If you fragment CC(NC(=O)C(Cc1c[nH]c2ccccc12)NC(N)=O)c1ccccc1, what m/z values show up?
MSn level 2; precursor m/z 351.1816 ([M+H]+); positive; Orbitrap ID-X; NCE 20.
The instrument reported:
big peaks (> 30 %): 187.087 [C11H11N2O+], 159.092 [C10H11N2+], 105.070 [C8H9+], 204.113 [C11H14N3O+] | mid-size peaks (5–30 %): 291.149 [C19H19N2O+], 230.093 [C12H12N3O2+], 130.065 [C9H8N+], 202.097 [C11H12N3O+], 308.176 [C19H22N3O+], 185.071 [C11H9N2O+] | small peaks (≤ 5 %): 220.112, 132.081 [C9H10N+], 248.107, 44.050 [C2H6N+]
